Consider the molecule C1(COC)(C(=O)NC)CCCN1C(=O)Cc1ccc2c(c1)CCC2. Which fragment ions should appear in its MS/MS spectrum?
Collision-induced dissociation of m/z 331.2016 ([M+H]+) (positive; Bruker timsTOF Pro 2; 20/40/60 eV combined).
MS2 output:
strong (>30%): 114.0916 [C6H12NO+]
medium (5-30%): 82.0654 [C5H8N+] 91.0548 [C7H7+] 131.0862 [C10H11+] 173.1291 [C8H17N2O2+] 272.1648 [C17H22NO2+] 299.1761 [C18H23N2O2+] 300.1601 [C18H22NO3+]
Collision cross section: 179.6
